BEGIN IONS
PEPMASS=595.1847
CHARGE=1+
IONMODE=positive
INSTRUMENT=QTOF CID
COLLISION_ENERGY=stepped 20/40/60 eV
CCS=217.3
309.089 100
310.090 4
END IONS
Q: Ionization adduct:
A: [2M+Na]+
Q: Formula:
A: C12H18N2O4S
